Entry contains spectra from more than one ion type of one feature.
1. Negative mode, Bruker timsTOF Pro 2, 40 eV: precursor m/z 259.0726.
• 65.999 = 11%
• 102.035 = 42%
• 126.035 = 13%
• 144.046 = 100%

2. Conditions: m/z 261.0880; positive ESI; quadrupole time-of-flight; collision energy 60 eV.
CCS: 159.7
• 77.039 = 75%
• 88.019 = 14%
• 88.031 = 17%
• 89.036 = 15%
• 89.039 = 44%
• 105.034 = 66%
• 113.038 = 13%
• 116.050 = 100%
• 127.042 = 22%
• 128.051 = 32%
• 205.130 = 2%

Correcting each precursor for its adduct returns 260.0799 from 259.0726 as [M-H]-, 260.0807 from 261.0880 as [M+H]+.
Formula	C13H12N2O4
Fragments	from the [M-H]- precursor, 144.046 C9H6NO-; 126.035 C9H4N-; 65.999 C3NO-
Smiles	N(C(=O)c1cc(-c2ccccc2)on1)C(C)C(=O)O
Name	2-[(5-phenyl-1,2-oxazol-3-yl)formamido]propanoic acid
